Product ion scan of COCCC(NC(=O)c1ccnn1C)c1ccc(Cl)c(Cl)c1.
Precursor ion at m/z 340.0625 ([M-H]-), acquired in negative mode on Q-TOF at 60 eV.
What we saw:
{80.9640, 65},{81.0457, 999}
{144.9645, 251},{183.0097, 52}
{183.0165, 177},{184.0145, 309}
{190.0087, 155},{196.0163, 91}
{197.0283, 456},{198.9585, 91}
Collision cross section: 181.4
